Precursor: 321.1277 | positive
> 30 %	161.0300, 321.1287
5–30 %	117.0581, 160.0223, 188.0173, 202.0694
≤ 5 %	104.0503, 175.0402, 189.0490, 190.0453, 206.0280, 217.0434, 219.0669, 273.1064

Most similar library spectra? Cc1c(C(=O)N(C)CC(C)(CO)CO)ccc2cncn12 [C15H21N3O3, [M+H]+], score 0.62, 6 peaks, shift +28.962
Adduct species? [M+H]+
Anyone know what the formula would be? C16H20N2O3S
Which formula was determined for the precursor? C16H21N2O3S+
Fragmentation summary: 188.0173 C10H6NOS+, 161.0300 C9H7NS+, 160.0223 C9H6NS+
Assigned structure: CN(CC(C)(CO)CO)C(=O)c1ccc(-c2cccnc2)s1
Can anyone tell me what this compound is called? N-[3-hydroxy-2-(hydroxymethyl)-2-methylpropyl]-N-methyl-5-(pyridin-3-yl)thiophene-2-carboxamide
Instrument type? Bruker timsTOF Pro 2
Collision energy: stepped 20/40/60 eV
Collision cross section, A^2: 185.9
